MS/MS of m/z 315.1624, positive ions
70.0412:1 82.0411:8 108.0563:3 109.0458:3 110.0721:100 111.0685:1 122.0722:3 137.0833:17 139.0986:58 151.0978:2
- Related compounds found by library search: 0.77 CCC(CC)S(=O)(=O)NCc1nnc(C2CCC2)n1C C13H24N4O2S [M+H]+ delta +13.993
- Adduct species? [M+H]+
- Which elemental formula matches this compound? C17H19FN4O
- Which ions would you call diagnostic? 109.0458 = fluorobenzyl
- Structural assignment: O=C(C1CCC1c1ccc(F)cc1)N1CCC(c2nnc[nH]2)C1
- Instrument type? Bruker timsTOF Pro 2
- CE: 60 eV
- Collision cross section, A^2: 173.7
